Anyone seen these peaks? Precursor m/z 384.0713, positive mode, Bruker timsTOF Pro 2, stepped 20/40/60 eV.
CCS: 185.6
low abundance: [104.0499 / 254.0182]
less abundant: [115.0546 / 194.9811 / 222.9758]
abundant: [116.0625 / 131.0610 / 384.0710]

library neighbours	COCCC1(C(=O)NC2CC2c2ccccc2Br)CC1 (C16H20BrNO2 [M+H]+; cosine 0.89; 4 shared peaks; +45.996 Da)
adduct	[M+H]+
formula	C19H18BrN3O
groups	amide, benzene ring, imidazole, aryl bromide
smiles	CN(Cc1nc2ccccc2[nH]1)C(=O)C1(c2ccc(Br)cc2)CC1
